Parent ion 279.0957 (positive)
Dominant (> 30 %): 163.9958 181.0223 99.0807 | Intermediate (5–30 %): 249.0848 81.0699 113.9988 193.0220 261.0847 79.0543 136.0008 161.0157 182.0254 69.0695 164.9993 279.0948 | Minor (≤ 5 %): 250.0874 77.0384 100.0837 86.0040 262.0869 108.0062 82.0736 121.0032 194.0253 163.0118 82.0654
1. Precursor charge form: [M+H]+
2. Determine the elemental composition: C11H13F3N2O3
3. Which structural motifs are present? amide, alcohol, trifluoromethyl
4. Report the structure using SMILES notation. O=C(NCC1(CCO)CC1)c1ncoc1C(F)(F)F
5. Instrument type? Bruker timsTOF Pro 2
6. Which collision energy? stepped 20/40/60 eV
7. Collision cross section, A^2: 150.3
